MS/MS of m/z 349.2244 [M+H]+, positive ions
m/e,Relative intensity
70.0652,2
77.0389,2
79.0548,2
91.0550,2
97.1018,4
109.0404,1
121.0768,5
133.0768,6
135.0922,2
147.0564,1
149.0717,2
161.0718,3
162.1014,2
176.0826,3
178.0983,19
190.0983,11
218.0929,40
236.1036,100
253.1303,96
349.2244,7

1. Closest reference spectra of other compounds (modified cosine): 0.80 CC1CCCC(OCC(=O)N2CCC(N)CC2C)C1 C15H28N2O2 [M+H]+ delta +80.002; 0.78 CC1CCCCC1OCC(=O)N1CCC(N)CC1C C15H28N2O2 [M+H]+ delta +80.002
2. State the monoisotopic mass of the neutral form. 348.2161
3. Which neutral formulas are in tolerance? C11H28N10OS (+0.9 ppm), C16H33N2O4P (-1.9 ppm), C18H28N4O3 (+2.8 ppm), C13H28F4N4O2 (+6.6 ppm), C13H26F2N8O (-7.6 ppm); 21 CHNOPSFCl formulas within 10 ppm
4. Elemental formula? C18H28N4O3
5. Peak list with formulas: 253.1303 C11H17N4O3+; 236.1036 C11H14N3O3+; 218.0929 C11H12N3O2+; 190.0983 C10H12N3O+; 178.0983 C9H12N3O+
6. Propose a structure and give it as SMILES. CC1CCCC(OCC(=O)N2CCCC(c3cc(C(N)=O)[nH]n3)C2)C1
7. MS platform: Bruker timsTOF Pro 2
8. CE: stepped 20/40/60 eV
9. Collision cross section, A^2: 188.6
